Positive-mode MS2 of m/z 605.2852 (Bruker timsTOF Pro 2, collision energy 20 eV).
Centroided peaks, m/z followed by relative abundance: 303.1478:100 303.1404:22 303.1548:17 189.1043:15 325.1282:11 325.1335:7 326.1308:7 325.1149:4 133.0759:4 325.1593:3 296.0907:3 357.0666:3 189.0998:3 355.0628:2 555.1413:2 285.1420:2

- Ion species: [2M+H]+
- Molecular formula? C15H18N4O3
- Assign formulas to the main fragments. 133.0759 C8H9N2+
- Substructures: lactam; methoxy; aniline nitrogen; benzene ring
- Best-matching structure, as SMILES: COCc1noc(CN2CC(C)C(=O)Nc3ccccc32)n1
